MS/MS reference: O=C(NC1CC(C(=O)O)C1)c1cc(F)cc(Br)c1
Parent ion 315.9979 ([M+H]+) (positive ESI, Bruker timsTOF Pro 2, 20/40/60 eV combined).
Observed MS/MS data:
strong (>30%): 172.9402 [C6H3BrF+] 200.9363 [C7H3BrFO+] 297.9873 [C12H10BrFNO2+]
medium (5-30%): 71.0492 [C4H7O+] 94.0213 [C6H3F+] 99.0439 [C5H7O2+] 175.0790 [C11H10FN+] 198.9538
weak (<5%): 120.0372 147.0489 [C9H6FN+] 174.0720 [C11H9FN+] 199.9506 [C7H4BrFN+]
Ion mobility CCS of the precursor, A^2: 161.0
